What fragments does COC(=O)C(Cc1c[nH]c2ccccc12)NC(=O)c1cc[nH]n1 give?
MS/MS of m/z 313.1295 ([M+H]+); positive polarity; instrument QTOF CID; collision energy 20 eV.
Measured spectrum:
s (above 30% of base peak) | 253.1089 [C14H13N4O+] 235.0984 [C14H11N4+]
m (5-30%) | 202.0869 [C12H12NO2+] 236.0908 160.0758 [C10H10NO+] 130.0654 [C9H8N+]
w (below 5%) | 170.0608 [C11H8NO+] 281.1035 [C15H13N4O2+] 95.0240 [C4H3N2O+] 313.1306 [C16H17N4O3+] 159.0915 [C10H11N2+] 295.1185 [C16H15N4O2+]
CCS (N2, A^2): 166.6
